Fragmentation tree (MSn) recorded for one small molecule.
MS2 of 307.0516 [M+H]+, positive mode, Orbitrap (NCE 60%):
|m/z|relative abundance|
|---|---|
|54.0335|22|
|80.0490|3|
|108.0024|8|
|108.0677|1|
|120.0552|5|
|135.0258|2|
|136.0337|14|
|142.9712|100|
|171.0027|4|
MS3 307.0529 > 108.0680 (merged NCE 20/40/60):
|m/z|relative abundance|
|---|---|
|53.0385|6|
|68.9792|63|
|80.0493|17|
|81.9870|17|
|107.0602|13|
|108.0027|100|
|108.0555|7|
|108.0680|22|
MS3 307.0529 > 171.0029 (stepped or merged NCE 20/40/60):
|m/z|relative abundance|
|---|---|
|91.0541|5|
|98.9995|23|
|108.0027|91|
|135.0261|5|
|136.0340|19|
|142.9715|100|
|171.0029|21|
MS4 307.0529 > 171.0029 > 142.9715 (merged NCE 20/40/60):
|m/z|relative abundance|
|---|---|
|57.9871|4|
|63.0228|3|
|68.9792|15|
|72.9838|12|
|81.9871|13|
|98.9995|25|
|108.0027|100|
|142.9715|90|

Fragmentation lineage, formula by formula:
C12H12ClN6S+ -(C4H4N6)-> C8H8ClS+ -(C2H4)-> C6H4ClS+
Formula: C12H11ClN6S
Smiles: Clc1ccc(SCCNc2ccc3nnnn3n2)cc1
